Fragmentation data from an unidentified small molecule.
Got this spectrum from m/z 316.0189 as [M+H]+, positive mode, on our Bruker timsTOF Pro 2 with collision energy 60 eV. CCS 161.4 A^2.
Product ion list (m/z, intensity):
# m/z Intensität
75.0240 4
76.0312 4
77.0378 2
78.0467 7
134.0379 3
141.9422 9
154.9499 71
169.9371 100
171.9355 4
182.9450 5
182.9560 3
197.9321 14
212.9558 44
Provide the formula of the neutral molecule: C12H14BrNO4. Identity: 3-[(4-bromo-2-methoxyphenyl)formamido]-2-methylpropanoic acid. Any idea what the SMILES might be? COc1cc(Br)ccc1C(=O)NCC(C)C(=O)O.
